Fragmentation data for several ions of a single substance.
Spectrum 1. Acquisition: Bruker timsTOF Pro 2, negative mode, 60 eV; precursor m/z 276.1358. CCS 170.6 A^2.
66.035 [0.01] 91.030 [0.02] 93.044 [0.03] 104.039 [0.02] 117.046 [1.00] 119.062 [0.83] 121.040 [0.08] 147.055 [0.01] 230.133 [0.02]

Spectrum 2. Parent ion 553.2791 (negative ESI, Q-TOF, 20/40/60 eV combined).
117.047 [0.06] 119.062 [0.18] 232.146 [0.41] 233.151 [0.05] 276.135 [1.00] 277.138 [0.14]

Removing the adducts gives 277.1431 from 276.1358 as [M-H]-; 277.1432 from 553.2791 as [2M-H]-.
1. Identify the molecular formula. C14H19N3O3
2. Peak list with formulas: from the [M-H]- precursor, 121.040 C6H5N2O-; 119.062 C7H7N2-; 117.046 C7H5N2-
3. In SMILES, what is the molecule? CC(C)CC(NC(=O)c1ccnc2c1CCN2)C(=O)O
